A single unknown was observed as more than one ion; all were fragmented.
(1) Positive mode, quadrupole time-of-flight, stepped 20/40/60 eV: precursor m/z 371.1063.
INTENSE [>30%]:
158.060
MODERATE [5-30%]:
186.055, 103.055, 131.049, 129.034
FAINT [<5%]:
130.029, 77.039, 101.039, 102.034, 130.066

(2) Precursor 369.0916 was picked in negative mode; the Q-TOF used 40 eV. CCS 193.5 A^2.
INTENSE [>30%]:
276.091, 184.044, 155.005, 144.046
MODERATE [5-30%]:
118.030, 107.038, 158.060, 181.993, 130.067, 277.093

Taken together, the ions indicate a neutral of 370.0990 from 371.1063 as [M+H]+, 370.0989 from 369.0916 as [M-H]-.
1. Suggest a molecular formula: C19H18N2O4S
2. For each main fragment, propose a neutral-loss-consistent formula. from the [M+H]+ precursor, 186.055 C11H8NO2+; 158.060 C10H8NO+; 131.049 C9H7O+; 129.034 C9H5O+; 103.055 C8H7+
3. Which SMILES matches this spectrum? C=C1c2ccccc2C(=O)N1CC(=O)Nc1ccc(S(=O)(=O)CC)cc1
